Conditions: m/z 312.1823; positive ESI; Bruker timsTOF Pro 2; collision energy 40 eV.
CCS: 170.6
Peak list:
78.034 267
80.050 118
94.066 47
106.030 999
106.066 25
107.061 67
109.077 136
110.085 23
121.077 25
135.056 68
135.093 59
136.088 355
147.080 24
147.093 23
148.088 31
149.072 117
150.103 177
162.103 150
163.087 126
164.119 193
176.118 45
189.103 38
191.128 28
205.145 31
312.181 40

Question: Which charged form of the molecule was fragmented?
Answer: [M+H]+
Question: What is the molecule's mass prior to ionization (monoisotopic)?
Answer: 311.1746
Question: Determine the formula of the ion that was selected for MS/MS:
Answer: C17H22N5O+
Question: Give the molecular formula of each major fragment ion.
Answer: 136.088 C7H10N3+, 106.030 C6H4NO+, 78.034 C5H4N+
Question: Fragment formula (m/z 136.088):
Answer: C7H10N3+
Question: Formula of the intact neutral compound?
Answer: C17H21N5O
Question: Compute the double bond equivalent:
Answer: 10
Question: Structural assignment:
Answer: Cc1cnc(C)c(N2CCCN(C(=O)c3ccncc3)CC2)n1
